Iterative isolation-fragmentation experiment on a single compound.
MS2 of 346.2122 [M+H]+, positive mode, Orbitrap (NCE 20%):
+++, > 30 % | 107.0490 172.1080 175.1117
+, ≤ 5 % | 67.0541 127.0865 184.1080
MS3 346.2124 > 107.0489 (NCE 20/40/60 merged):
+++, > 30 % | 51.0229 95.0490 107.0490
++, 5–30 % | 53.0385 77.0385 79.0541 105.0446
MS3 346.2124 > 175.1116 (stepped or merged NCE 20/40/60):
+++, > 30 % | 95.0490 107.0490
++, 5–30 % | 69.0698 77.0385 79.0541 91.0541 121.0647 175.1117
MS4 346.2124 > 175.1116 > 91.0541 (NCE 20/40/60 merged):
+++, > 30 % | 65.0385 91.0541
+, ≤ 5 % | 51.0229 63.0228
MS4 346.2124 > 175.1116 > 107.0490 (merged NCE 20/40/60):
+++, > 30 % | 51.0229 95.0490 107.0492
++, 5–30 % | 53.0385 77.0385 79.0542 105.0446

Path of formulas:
C19H28N3O3+ -(C12H21N3O2)-> C7H7O+
C19H28N3O3+ -(C7H13N3O2)-> C12H15O+ -(C5H8O)-> C7H7+
C19H28N3O3+ -(C7H13N3O2)-> C12H15O+ -(C5H8)-> C7H7O+
{"formula": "C19H27N3O3", "smiles": "CC1CN(C(=O)NCc2ccccc2OC2CCCC2)CC(=O)N1C"}
